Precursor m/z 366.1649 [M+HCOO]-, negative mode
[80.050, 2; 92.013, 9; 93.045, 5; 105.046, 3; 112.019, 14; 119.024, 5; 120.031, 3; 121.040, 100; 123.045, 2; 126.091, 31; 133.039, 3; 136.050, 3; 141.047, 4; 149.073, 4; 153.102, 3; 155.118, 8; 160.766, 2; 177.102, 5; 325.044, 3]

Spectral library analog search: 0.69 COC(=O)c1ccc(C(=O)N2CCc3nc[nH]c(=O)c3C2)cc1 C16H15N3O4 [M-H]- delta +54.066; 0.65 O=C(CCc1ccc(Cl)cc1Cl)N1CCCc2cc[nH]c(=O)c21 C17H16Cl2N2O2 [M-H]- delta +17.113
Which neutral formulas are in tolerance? C14H22F3N3O2 (+0.9 ppm), C17H21F2N3O (+4.4 ppm), C16H29ClFNS (-8.2 ppm); 25 CHNOPSFCl formulas within 10 ppm
MolecularFormula: C14H22F3N3O2
Proposed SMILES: NC(=O)C1CN(CCC(=O)NC2CCCC2)CC1C(F)(F)F
Instrument: Bruker timsTOF Pro 2
Energy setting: 60 eV
Collision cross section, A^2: 176.6
